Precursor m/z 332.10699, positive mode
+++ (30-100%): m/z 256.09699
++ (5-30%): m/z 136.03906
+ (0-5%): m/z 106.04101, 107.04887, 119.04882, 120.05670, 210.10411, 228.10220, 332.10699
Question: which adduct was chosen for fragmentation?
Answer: [M+H]+
Question: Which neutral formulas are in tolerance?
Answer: C14H11F2N7O (+1.2 ppm), C16H17N3O3S (+2.0 ppm), C13H16ClF2N5O (-4.3 ppm); 32 CHNOPSFCl formulas within 5 ppm
Question: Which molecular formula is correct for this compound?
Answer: C16H17N3O3S
Question: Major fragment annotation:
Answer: 256.09699 C15H14NO3+; 136.03906 C7H6NO2+
Question: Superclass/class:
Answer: Benzenoids > Benzene and substituted derivatives > Nitrobenzenes
Question: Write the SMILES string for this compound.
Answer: N=C(N)SCCc1ccc(OCc2ccc([N+](=O)[O-])cc2)cc1
Question: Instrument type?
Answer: Orbitrap ID-X
Question: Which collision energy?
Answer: NCE 20
